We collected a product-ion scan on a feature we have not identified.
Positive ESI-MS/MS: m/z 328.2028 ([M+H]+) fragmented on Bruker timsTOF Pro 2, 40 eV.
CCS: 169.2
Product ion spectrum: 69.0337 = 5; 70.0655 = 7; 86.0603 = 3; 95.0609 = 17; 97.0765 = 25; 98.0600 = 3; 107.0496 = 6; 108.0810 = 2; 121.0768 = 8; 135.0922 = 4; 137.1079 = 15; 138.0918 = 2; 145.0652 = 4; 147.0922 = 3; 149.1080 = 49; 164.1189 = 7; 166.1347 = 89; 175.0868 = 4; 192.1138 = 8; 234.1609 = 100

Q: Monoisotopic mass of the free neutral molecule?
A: 327.1947
Q: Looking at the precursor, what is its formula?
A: C19H26N3O2+
Q: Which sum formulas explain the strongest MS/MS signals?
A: 234.1609 C13H20N3O+, 166.1347 C9H16N3+, 149.1080 C9H13N2+
Q: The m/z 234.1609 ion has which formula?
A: C13H20N3O+
Q: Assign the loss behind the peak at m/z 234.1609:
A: C6H6O
Q: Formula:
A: C19H25N3O2
Q: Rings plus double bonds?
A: 9
Q: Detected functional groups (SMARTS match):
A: amide; benzene ring; piperidine; pyrazole
Q: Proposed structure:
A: C1CC(c2cc(C)[nH]n2)CN(C(=O)CCCOc2ccccc2)C1
